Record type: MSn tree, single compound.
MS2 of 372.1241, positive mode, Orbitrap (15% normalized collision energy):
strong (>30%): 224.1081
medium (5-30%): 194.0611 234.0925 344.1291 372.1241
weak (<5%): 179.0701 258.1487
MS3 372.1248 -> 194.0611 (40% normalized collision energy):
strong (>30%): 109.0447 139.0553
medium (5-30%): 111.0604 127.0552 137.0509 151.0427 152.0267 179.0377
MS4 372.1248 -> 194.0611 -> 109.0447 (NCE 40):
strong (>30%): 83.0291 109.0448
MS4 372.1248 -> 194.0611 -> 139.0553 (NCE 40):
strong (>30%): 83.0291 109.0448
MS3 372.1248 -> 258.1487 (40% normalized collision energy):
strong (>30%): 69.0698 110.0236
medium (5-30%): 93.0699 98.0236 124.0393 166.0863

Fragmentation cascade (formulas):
C20H19FNO5+ -(C10H10O3)-> C10H9FNO2+ -(C3H3NO2)-> C7H6F+
C20H19FNO5+ -(C10H10O3)-> C10H9FNO2+ -(C2HNO)-> C8H8FO+
Question: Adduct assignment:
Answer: [M+H]+
Question: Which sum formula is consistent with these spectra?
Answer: C20H18FNO5
Question: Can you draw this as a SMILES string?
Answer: CCC1Oc2ccccc2C(=O)N(CC(=O)c2cc(F)ccc2OC)C1=O
